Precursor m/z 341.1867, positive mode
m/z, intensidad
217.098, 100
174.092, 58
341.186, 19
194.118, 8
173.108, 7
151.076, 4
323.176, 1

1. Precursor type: [M+H]+
2. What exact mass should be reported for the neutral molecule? 340.1787
3. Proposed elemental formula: C20H24N2O3
4. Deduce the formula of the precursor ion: C20H25N2O3+
5. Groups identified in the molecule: amide, lactam, benzene ring, furan
6. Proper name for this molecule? 4,5-diethyl-N-[2-(1-oxo-1,2,3,4-tetrahydroisoquinolin-2-yl)ethyl]furan-2-carboxamide
7. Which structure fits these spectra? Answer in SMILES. O=C1c2ccccc2CCN1CCNC(=O)c1cc(CC)c(CC)o1
8. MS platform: Bruker timsTOF Pro 2
9. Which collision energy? 20 eV
10. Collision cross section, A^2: 189.4
